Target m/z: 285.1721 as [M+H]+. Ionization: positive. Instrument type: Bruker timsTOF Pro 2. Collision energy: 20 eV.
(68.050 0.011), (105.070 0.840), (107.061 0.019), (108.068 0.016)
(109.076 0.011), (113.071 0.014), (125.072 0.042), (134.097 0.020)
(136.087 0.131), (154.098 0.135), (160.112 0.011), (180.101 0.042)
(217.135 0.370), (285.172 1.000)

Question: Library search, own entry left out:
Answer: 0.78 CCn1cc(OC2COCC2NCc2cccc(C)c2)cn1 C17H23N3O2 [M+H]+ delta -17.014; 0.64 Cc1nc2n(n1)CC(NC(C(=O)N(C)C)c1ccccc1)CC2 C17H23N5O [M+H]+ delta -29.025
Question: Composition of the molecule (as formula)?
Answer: C16H20N4O
Question: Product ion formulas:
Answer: 217.135 C13H17N2O+, 136.087 C7H10N3+, 105.070 C8H9+
Question: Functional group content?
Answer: amide, tertiary amine, benzene ring, pyrazole
Question: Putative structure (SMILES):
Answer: Cc1ccc(CNC(=O)CN2CC(n3cccn3)C2)cc1
